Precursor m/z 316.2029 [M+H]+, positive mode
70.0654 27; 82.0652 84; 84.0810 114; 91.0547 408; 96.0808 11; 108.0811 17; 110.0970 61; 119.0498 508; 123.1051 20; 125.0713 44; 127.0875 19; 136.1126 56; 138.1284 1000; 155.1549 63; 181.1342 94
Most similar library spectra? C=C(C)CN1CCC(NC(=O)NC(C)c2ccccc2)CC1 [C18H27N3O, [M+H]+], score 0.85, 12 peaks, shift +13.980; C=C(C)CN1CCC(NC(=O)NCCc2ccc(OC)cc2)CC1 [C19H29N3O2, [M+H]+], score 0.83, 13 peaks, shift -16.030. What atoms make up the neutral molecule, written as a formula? C18H25N3O2. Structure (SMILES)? C=C(C)CN1CCC(NC(=O)NC2COc3ccccc32)CC1. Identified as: 3-(2,3-dihydro-1-benzofuran-3-yl)-1-[1-(2-methylprop-2-en-1-yl)piperidin-4-yl]urea. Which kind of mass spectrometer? Bruker timsTOF Pro 2. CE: 40 eV. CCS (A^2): 175.5.
